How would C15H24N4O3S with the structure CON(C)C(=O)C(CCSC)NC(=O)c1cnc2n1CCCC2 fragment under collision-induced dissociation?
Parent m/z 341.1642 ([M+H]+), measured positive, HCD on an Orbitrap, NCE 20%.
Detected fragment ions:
- '204.114': 9
- '252.117': 100
- '280.112': 16
- '341.165': 48
